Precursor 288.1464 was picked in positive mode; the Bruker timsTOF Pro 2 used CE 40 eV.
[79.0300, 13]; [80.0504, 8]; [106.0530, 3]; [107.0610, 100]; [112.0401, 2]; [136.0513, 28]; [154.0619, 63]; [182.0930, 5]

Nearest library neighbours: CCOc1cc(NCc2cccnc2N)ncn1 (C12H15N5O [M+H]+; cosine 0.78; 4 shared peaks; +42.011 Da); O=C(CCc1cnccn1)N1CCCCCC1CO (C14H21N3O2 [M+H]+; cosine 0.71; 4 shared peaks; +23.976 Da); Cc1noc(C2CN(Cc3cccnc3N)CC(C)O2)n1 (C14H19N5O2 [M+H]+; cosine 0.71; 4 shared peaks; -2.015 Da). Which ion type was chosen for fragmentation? [M+H]+. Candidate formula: C14H17N5O2. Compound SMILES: CCOC(=O)c1cnc(NC(C)c2cnccn2)nc1C.
